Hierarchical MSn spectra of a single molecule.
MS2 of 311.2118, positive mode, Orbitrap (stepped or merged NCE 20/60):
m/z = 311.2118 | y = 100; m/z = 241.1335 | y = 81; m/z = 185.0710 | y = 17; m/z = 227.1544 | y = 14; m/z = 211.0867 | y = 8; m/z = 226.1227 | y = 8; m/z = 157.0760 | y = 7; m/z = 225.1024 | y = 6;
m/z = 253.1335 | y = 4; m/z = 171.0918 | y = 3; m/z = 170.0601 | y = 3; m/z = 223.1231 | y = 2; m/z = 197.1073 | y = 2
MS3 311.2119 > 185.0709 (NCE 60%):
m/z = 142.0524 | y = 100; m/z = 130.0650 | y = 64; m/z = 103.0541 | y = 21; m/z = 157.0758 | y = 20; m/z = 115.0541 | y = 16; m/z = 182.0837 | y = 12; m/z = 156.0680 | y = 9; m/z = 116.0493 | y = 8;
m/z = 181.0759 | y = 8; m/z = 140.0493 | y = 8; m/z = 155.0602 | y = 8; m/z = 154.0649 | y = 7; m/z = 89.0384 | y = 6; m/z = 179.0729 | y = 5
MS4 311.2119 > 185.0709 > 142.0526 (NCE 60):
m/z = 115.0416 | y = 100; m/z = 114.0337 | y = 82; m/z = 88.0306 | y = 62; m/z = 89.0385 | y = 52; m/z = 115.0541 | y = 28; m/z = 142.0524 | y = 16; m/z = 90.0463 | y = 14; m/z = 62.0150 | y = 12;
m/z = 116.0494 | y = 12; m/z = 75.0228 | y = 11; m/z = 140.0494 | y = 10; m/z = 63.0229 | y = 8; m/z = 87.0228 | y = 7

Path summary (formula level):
C20H27N2O+ -(C9H18)-> C11H9N2O+ -(C2H3O)-> C9H6N2+
Ion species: [M+H]+
Which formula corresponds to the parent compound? C20H26N2O
Chemical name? 3,3-dimethyl-9-(pentylamino)-3,4-dihydro-1(2H)-acridinone
SMILES: CCCCCNc1c2c(nc3ccccc13)CC(C)(C)CC2=O
